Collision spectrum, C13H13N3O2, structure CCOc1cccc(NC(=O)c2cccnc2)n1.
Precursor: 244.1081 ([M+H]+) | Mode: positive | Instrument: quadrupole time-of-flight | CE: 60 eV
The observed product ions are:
[78.034, 100][C5H4N+] [106.029, 10][C6H4NO+] [94.029, 8][C5H4NO+] [66.034, 6][C4H4N+] [105.045, 6][C6H5N2+] [80.049, 4][C5H6N+]
